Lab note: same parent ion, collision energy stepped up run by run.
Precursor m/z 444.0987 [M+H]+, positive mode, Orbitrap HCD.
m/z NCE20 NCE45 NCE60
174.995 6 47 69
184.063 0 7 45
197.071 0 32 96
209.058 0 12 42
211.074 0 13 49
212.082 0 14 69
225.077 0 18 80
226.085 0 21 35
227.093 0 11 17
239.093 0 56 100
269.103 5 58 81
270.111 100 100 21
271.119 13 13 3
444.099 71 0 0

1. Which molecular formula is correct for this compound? C21H19Cl2N5O2
2. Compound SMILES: CC(Oc1ccc2[nH]nc(C=Cc3cnn(CCO)c3)c2c1)c1c(Cl)cncc1Cl
